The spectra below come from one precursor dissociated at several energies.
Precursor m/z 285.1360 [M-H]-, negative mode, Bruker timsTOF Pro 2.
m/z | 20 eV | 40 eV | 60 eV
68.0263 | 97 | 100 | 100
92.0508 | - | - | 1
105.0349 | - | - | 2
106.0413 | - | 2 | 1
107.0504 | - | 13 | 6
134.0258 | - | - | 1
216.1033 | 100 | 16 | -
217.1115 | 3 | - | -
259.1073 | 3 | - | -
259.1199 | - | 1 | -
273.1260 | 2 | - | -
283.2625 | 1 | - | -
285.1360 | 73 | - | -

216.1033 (C13H14NO2-) rules the low-energy spectrum, and 68.0263 (C2H2N3-) rules the high-energy one.
1. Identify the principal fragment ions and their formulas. 216.1033 C13H14NO2-; 107.0504 C7H7O-; 68.0263 C2H2N3-
2. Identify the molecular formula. C15H18N4O2
3. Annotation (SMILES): Cc1ccc(O)c(C(=O)N2CCCC(n3ccnn3)C2)c1
